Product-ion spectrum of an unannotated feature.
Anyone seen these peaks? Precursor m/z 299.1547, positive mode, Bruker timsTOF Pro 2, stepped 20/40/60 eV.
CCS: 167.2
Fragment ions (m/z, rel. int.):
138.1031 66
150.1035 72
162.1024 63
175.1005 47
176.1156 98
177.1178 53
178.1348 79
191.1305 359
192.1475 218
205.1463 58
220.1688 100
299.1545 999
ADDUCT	[M+H]+
NEUTRAL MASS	298.1463
FORMULA	C13H22N4O2S
RDBE	5
SMILES	CC(C)c1n[nH]c(C2CN(S(C)(=O)=O)CC2C2CC2)n1
